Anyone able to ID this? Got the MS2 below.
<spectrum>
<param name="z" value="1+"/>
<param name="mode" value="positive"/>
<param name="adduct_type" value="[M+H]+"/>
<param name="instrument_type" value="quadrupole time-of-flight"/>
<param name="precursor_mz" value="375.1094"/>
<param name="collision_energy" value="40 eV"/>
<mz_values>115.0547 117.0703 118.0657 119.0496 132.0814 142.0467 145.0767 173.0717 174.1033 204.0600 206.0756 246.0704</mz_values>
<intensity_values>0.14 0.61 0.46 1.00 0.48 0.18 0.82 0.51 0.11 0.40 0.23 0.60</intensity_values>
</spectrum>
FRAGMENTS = 246.0704 C12H12N3OS+; 142.0467 C7H6F2N+
FORMULA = C18H16F2N4OS
SMILES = Cc1cccc(-c2nnc(SCC(=O)Nc3ccc(F)c(F)c3)n2C)c1
